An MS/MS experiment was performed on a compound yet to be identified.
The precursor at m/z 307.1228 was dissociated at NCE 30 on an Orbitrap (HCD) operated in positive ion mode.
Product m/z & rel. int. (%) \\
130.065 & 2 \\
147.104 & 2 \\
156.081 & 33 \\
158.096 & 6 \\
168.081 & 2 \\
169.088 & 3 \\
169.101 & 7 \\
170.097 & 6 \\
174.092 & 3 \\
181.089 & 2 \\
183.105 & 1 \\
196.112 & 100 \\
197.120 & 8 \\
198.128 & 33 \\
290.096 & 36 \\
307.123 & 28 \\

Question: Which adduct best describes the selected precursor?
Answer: [M+H]+
Question: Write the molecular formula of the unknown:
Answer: C14H18N4O2S
Question: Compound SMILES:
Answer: NS(=O)(=O)CCc1cn(-c2cccc3c2CCCC3)nn1
